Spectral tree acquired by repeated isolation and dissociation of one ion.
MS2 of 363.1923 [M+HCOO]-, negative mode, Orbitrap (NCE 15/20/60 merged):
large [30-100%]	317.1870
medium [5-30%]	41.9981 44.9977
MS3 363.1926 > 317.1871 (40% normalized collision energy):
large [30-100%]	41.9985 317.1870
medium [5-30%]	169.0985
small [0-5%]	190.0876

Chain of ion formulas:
C19H27N2O5- -(CH2O2)-> C18H25N2O3-
{"formula": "C18H26N2O3", "smiles": "Cc1cc(CCNC(=O)N2CCC3(CCOC3)C2)cc(C)c1O"}
